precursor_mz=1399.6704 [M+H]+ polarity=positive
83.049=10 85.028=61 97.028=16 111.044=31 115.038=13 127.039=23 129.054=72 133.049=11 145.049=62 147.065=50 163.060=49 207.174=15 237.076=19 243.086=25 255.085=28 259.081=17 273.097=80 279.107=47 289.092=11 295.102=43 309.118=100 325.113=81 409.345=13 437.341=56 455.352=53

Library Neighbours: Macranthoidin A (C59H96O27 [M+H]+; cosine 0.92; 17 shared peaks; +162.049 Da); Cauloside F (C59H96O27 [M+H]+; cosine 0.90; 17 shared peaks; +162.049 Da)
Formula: C65H106O32
Fragments: 325.113 C12H21O10+; 309.118 C12H21O9+; 129.054 C6H9O3+
Class: Lipids and lipid-like molecules / Prenol lipids
Smiles: CC1OC(OC2C(OC3CCC4(C)C(CCC5(C)C4CC=C4C6CC(C)(C)CCC6(C(=O)OC6OC(COC7OC(CO)C(O)C(O)C7O)C(O)C(O)C6O)CCC45C)C3(C)CO)OCC(O)C2O)C(O)C(OC2OC(CO)C(OC3OC(CO)C(O)C(O)C3O)C(O)C2O)C1O
Name: Macranthoidin B
Instrument: Orbitrap ID-X
Collision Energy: NCE 20%
